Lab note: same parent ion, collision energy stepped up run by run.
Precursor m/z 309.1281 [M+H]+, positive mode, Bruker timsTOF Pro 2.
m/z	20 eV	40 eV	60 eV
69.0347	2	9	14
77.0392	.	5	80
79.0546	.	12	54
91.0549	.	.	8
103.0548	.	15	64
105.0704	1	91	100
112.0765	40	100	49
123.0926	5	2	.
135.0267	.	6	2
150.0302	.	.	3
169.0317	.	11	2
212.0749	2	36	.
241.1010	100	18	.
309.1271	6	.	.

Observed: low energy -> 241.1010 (C11H17N2O2S+) base peak; high energy -> 105.0704 (C8H9+) base peak.
Neutral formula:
C15H20N2O3S
Top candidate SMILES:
CCc1ccccc1S(=O)(=O)N1CCN(C(=O)C2CC2)C1
